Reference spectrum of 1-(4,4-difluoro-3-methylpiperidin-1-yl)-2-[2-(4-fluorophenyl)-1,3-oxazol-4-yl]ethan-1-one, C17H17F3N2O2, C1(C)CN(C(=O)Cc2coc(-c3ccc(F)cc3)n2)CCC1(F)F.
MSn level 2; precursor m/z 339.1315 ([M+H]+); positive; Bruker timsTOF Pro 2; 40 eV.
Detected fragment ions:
218.0996:0.153
204.0461:0.241 C11H7FNO2+
176.0515:0.411
148.0567:0.413 C6H8F2NO+
136.0941:0.291 C6H12F2N+
123.0245:0.436 C7H4FO+
121.0454:1.000
116.0875:0.383 C6H11FN+
Ion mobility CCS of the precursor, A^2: 177.8
